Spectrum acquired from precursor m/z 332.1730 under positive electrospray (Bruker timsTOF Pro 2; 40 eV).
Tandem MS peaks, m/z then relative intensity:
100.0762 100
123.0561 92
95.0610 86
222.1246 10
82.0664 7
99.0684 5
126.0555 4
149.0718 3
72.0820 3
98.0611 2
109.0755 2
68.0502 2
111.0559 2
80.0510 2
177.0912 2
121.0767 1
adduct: [M+H]+
neutral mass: 331.1644
precursor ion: C16H22N5O3+
fragments: 222.1246 C11H16N3O2+, 123.0561 C6H7N2O+, 100.0762 C5H10NO+, 95.0610 C5H7N2+, 82.0664 C5H8N+
formula: C16H21N5O3
rdbe: 9
groups: amide, morpholine, pyrazole
smiles: CC1OCCN(C(=O)Cc2ccnn2C)C1c1nc(C2CC2)no1
